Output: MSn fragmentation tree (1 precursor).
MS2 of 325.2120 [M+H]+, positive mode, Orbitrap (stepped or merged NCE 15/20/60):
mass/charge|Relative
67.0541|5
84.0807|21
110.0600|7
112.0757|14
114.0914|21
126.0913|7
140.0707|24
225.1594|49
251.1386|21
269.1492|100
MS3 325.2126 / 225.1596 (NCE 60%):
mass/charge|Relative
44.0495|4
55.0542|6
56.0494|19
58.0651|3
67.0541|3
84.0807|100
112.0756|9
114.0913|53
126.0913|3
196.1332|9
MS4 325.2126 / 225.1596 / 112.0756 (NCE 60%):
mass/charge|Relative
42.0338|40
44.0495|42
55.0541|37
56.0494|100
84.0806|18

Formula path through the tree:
C17H29N2O4+, minus C5H8O2 gives C12H21N2O2+, minus C6H11NO gives C6H10NO+
FORMULA	C17H28N2O4
SMILES	CC(C)(C)OC(=O)N1CCCC(C(=O)N2CC3COCC3C2)C1
